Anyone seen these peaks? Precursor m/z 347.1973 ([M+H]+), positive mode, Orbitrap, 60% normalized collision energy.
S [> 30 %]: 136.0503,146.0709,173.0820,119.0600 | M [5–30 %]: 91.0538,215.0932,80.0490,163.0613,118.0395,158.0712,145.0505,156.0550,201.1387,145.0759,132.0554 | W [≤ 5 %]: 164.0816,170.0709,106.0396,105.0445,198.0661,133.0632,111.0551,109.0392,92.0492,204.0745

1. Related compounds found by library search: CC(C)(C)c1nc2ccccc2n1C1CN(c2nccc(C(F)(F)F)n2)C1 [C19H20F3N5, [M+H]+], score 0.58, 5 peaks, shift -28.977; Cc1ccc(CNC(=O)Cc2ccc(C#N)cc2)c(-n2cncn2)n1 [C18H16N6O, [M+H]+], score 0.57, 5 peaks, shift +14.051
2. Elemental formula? C20H22N6
3. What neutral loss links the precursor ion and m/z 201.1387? C7H6N4
4. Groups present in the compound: benzene ring, imidazole, pyrazole
5. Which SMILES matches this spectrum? CC(C)(C)c1nc2ccccc2n1C1CN(c2nccn3nccc23)C1
